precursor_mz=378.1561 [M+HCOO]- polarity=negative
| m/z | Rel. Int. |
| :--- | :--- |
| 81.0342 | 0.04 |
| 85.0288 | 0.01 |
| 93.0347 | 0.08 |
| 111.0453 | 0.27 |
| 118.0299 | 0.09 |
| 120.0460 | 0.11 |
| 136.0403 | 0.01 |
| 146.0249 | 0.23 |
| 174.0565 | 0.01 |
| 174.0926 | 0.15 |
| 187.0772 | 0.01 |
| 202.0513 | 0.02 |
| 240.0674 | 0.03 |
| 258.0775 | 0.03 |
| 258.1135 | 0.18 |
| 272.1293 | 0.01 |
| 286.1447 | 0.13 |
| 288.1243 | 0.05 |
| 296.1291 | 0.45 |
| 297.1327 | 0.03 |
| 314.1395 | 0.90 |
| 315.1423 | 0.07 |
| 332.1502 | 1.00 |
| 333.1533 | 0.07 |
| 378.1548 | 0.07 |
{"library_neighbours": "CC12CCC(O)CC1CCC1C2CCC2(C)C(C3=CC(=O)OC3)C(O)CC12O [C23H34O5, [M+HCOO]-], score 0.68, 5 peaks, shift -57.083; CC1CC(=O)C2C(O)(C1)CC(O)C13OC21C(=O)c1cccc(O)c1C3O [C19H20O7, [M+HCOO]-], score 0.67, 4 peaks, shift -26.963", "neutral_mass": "333.1576", "formula": "C18H23NO5", "precursor_ion": "C19H24NO7-", "fragments": "332.1502 C18H22NO5-, 314.1395 C18H20NO4-, 296.1291 C18H18NO3-, 146.0249 C8H4NO2-, 111.0453 C6H7O2-", "groups": "amide; alcohol; benzene ring", "name": "(3R,4S,5R)-N-(2,2-dimethyl-3,4-dihydro-2H-1-benzopyran-4-yl)-3,4,5-trihydroxycyclohex-1-ene-1-carboxamide", "smiles": "CC1(C)CC(NC(=O)C2=CC(O)C(O)C(O)C2)c2ccccc2O1", "instrument": "Bruker timsTOF Pro 2", "collision_energy": "20/40/60 eV combined", "ccs": "192.3"}
